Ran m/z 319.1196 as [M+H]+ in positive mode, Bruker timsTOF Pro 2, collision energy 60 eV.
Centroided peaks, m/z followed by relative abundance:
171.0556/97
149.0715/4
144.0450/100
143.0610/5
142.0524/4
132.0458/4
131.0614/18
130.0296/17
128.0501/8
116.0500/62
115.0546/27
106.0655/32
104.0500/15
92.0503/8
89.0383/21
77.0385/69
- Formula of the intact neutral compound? C18H14N4O2
- Annotation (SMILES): O=C1NCc2ccc(NC(=O)c3c[nH]nc3-c3ccccc3)cc21
